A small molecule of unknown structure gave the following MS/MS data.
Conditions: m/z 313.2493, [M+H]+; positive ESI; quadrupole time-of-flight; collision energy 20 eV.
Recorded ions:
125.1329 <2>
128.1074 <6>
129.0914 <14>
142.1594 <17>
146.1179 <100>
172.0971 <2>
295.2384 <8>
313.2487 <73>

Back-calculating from [M+H]+, 313.2493 - 1.0073 yields a neutral mass of 312.2420 Da.
There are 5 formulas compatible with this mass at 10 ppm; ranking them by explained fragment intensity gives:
C17H32N2O3 +2.3 ppm, 100%
C10H29FN8O2 +7.3 ppm, 79%
C15H29FN6 -5.6 ppm, 13%
C12H30F2N6O -9.3 ppm, 12%
Consensus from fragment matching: C17H32N2O3 (+2.3 ppm error, RDBE 3).
Taking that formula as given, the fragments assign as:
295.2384 C17H31N2O2+, loss of water (H2O)
146.1179 C7H16NO2+, loss of C10H17NO
142.1594 C9H20N+, loss of C8H13NO3
129.0914 C7H13O2+, loss of C10H20N2O
128.1074 C7H14NO+, loss of C10H19NO2
Each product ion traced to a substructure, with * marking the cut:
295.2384 *CC1(CNC(=O)NCC2(CC)CCCCC2)CCOCC1
146.1179 *NCC1(CO)CCOCC1
142.1594 *NCC1(CC)CCCCC1
129.0914 *CC1(CO)CCOCC1
The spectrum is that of 3-[(1-ethylcyclohexyl)methyl]-1-{[4-(hydroxymethyl)oxan-4-yl]methyl}urea, C17H32N2O3, SMILES C1COCCC1(CO)CNC(=O)NCC1(CC)CCCCC1.
